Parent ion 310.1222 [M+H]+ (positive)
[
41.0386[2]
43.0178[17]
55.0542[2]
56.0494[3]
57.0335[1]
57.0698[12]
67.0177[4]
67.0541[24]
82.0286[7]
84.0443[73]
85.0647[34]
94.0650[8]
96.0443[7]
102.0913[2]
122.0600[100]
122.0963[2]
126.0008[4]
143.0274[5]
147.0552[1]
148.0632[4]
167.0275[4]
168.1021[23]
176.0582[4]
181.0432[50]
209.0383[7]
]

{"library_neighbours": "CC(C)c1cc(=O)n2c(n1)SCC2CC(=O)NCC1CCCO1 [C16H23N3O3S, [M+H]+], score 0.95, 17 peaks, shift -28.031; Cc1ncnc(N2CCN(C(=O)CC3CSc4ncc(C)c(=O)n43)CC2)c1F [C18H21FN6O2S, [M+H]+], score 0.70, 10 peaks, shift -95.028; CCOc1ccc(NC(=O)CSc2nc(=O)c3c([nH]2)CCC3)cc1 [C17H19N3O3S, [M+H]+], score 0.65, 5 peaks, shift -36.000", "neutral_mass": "309.1147", "formula": "C14H19N3O3S", "diagnostic_ions": "57.0698 = butyl cation", "rdbe": "7", "smiles": "Cc1cnc2n(c1=O)C(CC(=O)NCC1CCCO1)CS2", "instrument": "Orbitrap ID-X", "collision_energy": "60% (normalized)"}
